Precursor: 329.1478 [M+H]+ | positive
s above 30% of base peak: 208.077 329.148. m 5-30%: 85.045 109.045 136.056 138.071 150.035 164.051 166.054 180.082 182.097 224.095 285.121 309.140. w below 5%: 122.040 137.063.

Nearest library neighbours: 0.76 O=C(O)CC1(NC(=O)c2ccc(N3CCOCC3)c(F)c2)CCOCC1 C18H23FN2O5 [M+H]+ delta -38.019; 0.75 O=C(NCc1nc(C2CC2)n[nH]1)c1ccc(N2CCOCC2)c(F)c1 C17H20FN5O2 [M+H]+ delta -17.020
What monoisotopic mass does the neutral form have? 328.1399
Formula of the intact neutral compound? C16H19F3N2O2
Can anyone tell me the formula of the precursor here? C16H20F3N2O2+
Fragment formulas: 309.140 C16H19F2N2O2+; 285.121 C14H16F3N2O+; 208.077 C11H11FNO2+; 166.054 C8H7FN2O+; 150.035 C8H5FNO+; 138.071 C8H9FN+; 109.045 C7H6F+; 85.045 C5H6F+
Informative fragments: 109.045 = fluorobenzyl
Structure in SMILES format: C1CN(c2ccc(C(=O)NCC3CC(F)(F)C3)cc2F)CCO1
Which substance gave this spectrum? N-[(3,3-difluorocyclobutyl)methyl]-3-fluoro-4-(morpholin-4-yl)benzamide
Instrument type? Bruker timsTOF Pro 2
CE: stepped 20/40/60 eV
CCS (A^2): 179.1
